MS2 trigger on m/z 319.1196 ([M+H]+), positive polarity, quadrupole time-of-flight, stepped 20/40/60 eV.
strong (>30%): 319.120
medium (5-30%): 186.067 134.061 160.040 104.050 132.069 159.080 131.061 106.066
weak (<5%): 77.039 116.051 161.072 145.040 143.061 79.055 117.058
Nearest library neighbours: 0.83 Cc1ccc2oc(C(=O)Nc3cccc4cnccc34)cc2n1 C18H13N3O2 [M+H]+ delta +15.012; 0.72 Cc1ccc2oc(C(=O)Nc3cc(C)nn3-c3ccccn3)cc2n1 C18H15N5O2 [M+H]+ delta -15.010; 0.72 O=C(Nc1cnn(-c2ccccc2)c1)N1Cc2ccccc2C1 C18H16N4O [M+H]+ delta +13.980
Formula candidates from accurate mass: C10H16ClFN8O (+1.1 ppm), C18H14N4O2 (+2.0 ppm), C10H24ClN2O5P (+3.7 ppm), C10H18N6O4S (+4.1 ppm), C13H12F2N8 (-9.4 ppm); 59 CHNOPSFCl formulas within 10 ppm
Identify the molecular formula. C18H14N4O2
Moieties: amide, benzene ring, pyridine, furan, imidazole
Putative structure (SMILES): Cc1ccc2oc(C(=O)Nc3cccc(-n4ccnc4)c3)cc2n1
